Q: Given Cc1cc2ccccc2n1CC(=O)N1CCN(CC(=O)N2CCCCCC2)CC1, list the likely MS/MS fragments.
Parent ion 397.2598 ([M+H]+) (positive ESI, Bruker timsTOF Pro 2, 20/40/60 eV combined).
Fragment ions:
97.0763 3 C5H9N2+
143.0736 2 C10H9N+
144.0815 100 C10H10N+
146.0964 6 C10H12N+
238.1915 2 C13H24N3O+
270.1608 27 C16H20N3O+
397.2603 58 C23H33N4O2+
Ion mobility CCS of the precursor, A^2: 196.6
